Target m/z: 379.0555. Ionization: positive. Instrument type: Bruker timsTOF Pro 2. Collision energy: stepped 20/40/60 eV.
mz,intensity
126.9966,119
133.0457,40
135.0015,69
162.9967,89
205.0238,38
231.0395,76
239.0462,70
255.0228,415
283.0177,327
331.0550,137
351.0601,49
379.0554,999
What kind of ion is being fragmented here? [M+H]+. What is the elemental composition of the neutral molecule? C20H11FN2O3S. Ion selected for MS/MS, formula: C20H12FN2O3S+. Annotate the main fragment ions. 283.0177 C14H7N2O3S+, 255.0228 C13H7N2O2S+, 126.9966 C4H3N2OS+. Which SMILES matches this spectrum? O=C1c2oc3ccccc3c(=O)c2C(c2ccccc2F)N1c1nccs1. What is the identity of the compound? 1-(2-fluorophenyl)-2-(1,3-thiazol-2-yl)-1H,2H,3H,9H-chromeno[2,3-c]pyrrole-3,9-dione.
